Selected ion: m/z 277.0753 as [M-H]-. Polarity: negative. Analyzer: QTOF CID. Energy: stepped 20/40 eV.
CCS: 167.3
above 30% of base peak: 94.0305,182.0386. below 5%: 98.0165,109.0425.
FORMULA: C14H15ClN2O2
SMILES: C#CCC(NC(=O)c1cc(C)c(C)cc1Cl)C(N)=O
